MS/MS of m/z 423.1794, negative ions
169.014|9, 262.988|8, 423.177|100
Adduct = [M+Cl]-
Formula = C19H32O8
Precursor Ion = C19H32ClO8-
Class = Lipids and lipid-like molecules > Fatty Acyls > Fatty acyl glycosides
Smiles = CC(C=CC1(O)C(C)CC(=O)CC1(C)C)OC1OC(CO)C(O)C(O)C1O
Name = Dihydroroseoside
Instrument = Orbitrap ID-X
Collision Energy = NCE 20/30/60 merged
